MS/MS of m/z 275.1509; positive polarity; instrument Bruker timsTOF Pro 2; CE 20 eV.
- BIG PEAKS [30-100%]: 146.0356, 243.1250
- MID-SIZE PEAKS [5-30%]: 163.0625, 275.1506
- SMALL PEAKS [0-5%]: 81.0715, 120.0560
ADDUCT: [M+H]+
NEUTRAL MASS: 274.1430
PRECURSOR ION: C14H19N4O2+
FORMULA: C14H18N4O2
RDBE: 8
SMILES: COC1CCCCC1NC(=O)c1cnn2ncccc12
